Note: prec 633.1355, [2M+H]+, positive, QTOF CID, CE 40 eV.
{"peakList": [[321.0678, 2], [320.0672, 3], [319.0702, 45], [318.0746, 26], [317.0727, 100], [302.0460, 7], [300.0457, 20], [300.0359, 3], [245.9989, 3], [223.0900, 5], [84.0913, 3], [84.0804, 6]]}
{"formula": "C13H17ClN2O3S", "smiles": "NC1CCCN(C(=O)CS(=O)(=O)c2ccc(Cl)cc2)C1", "name": "1-(3-aminopiperidin-1-yl)-2-(4-chlorobenzenesulfonyl)ethan-1-one"}
